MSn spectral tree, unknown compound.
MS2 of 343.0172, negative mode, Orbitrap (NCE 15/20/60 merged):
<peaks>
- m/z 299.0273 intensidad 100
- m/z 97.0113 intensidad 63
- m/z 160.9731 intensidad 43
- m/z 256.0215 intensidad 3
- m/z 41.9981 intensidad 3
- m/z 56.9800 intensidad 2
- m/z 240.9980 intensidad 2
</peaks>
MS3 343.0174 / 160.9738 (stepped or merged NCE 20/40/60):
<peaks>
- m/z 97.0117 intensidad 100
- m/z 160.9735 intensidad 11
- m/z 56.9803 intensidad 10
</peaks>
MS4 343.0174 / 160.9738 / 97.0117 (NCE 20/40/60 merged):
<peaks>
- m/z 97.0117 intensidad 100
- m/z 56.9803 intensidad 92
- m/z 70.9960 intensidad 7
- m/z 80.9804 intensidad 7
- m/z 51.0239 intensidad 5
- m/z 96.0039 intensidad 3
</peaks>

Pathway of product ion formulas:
C11H11N4O5S2-, minus C6H6N4O3 gives C5H5O2S2-, minus O2S gives C5H5S-
adduct	[M-H]-
formula	C11H12N4O5S2
smiles	OC(=O)c1sc(S(=O)(=O)Nc2cnn(CC(N)=O)c2)cc1C
name	5-{[1-(carbamoylmethyl)-1H-pyrazol-4-yl]sulfamoyl}-3-methylthiophene-2-carboxylic acid
